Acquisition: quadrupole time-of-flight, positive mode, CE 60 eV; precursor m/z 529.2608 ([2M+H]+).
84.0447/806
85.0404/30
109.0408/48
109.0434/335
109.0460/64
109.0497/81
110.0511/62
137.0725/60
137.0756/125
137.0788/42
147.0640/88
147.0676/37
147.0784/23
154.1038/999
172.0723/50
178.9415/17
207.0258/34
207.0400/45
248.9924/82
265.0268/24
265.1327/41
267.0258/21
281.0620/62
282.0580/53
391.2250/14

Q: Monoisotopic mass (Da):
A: 264.1274
Q: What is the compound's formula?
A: C14H17FN2O2
Q: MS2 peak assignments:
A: 137.0756 C9H10F+; 109.0434 C7H6F+; 85.0404 C3H5N2O+; 84.0447 C4H6NO+
Q: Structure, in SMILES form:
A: O=C1CCC(C(=O)NCCCc2cccc(F)c2)N1
